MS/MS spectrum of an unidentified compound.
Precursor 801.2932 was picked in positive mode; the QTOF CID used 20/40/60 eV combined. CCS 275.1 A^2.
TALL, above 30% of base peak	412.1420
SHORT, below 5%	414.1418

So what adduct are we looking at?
[2M+Na]+
Elemental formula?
C18H23N5O3S
Ring/double-bond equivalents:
10
Which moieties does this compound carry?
sulfonamide; benzene ring; pyrazole
Deduced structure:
Cc1ccc(S(=O)(=O)NC(CC(C)C)c2nc(-c3ccn(C)n3)no2)cc1
